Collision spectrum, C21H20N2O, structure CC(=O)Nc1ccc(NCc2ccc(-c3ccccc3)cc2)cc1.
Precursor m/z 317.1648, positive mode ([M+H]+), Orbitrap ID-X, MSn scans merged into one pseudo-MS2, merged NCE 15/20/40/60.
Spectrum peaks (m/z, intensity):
strong [30-100%]: 165.0699 [C13H9+], 167.0855 [C13H11+] | medium [5-30%]: 115.0542, 128.0620, 152.0620 [C12H8+], 163.0542 [C13H7+], 164.0621 [C13H8+], 166.0778 [C13H10+] | weak [0-5%]: 91.0542 [C7H7+], 121.0760 [C7H9N2+], 126.0464, 139.0542, 141.0699, 151.0542 [C12H7+], 317.1634 [C21H21N2O+]
